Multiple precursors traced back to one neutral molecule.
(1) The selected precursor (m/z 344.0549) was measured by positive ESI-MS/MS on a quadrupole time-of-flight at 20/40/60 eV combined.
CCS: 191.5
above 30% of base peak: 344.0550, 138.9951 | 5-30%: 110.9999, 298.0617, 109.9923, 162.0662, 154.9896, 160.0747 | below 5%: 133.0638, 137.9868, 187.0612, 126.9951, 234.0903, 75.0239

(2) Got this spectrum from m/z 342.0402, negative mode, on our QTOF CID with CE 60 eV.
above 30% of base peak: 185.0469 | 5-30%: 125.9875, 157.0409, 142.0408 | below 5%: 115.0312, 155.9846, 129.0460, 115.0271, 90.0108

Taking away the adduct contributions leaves 343.0476 from 344.0549 as [M+H]+; 343.0475 from 342.0402 as [M-H]-.
Q: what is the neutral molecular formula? C15H10ClN5O3. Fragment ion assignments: from the [M+H]+ precursor, 298.0617 C15H11ClN4O+, 187.0612 C9H7N4O+, 138.9951 C7H4ClO+, 110.9999 C6H4Cl+, 109.9923 C6H3Cl+. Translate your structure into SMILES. C(=O)(Nc1ccc(-c2nnc[nH]2)cc1)c1cc(Cl)cc([N+](=O)[O-])c1.
